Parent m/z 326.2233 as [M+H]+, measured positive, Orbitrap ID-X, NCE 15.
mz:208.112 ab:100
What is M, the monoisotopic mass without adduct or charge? 325.2154. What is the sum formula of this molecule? C20H27N3O. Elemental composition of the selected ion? C20H28N3O+. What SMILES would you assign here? c12ccc(CNCCNCC(C)O)cc1c1ccccc1n2CC.
